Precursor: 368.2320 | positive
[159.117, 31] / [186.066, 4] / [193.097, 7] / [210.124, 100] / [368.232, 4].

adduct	[M+H]+
neutral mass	367.2260
candidate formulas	C15H26FN9O (+0.8 ppm), C15H34FN5S2 (+2.1 ppm), C22H29N3O2 (-3.4 ppm); 16 CHNOPSFCl formulas within 5 ppm
formula	C22H29N3O2
fragments	210.124 C10H16N3O2+; 193.097 C10H13N2O2+; 159.117 C12H15+
smiles	CCn1ccnc1C1OCCC1C(=O)NC1(c2cccc(C)c2)CCCC1
instrument	Orbitrap ID-X
collision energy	NCE 20%
